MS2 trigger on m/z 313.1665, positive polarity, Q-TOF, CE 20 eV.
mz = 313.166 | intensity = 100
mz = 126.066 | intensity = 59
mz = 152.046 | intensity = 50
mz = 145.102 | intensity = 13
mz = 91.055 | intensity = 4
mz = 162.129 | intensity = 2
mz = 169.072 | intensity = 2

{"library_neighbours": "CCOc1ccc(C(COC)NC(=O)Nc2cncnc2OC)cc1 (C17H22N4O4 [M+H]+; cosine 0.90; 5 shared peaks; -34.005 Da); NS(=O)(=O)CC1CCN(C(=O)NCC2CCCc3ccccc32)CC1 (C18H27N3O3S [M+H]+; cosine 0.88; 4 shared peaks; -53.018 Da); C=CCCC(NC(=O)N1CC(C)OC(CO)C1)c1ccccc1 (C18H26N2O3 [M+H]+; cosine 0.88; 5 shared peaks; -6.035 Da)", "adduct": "[M+H]+", "neutral_mass": "312.1586", "candidate_formulas": "C14H21FN4O3 (-1.7 ppm), C17H20N4O2 (+1.9 ppm), C11H22F2N4O4 (-5.4 ppm), C12H18F2N8 (-9.7 ppm), C15H30Cl2O2 (-9.8 ppm); 32 CHNOPSFCl formulas within 10 ppm", "formula": "C17H20N4O2", "fragments": "152.046 C6H6N3O2+, 145.102 C11H13+, 126.066 C5H8N3O+, 91.055 C7H7+", "groups": "methoxy; urea; benzene ring; pyrimidine", "smiles": "c1cccc(CC(NC(=O)Nc2cncnc2OC)C2CC2)c1"}
